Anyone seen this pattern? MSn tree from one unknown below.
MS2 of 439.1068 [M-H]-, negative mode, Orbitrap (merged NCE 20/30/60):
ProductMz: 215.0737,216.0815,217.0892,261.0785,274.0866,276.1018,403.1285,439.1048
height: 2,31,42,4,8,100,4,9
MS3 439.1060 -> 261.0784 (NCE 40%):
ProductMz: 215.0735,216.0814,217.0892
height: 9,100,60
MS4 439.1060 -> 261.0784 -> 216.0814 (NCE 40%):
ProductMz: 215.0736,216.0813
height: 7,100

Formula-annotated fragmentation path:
C23H20ClN2O5- -(C9H7ClN2)-> C14H13O5-
{"formula": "C23H21ClN2O5", "smiles": "COC(=O)c1ccc(C2c3[nH]c4ccccc4c3CC(C(=O)OC)N2C(=O)CCl)cc1", "name": "RSL3"}
